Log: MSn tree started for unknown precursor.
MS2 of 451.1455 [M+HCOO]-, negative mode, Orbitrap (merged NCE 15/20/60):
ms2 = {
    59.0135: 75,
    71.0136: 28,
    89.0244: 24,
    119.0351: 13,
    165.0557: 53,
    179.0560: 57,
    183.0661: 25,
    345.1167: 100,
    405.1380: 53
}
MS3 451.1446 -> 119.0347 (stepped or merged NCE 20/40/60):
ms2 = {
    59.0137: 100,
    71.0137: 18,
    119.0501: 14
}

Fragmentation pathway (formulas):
C18H27O13- -(C14H20O9)-> C4H7O4-
{"formula": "C17H26O11", "np_class": "Terpenoids / Monoterpenoids", "smiles": "C1C(O)C2(O)C=COC(OC3OC(CO)C(O)C(O)C3O)C2C1(C)OC(C)=O", "name": "8-O-Acetylharpagide"}
